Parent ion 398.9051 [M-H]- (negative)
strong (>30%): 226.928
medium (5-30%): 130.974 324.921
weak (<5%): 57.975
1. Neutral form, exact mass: 399.9122
2. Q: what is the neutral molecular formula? C12H9BrN4OS3
3. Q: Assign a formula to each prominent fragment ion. 226.928 C7H4BrN2S-, 130.974 C3H3N2S2-, 57.975 CNS-
4. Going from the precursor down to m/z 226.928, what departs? C5H4N2OS2
5. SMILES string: Cc1nnc(SCC(=O)Nc2nc3ccc(Br)cc3s2)s1
6. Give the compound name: N-(6-bromo-1,3-benzothiazol-2-yl)-2-[(5-methyl-1,3,4-thiadiazol-2-yl)sulfanyl]acetamide
7. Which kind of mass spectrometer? Orbitrap ID-X
8. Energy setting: NCE 30
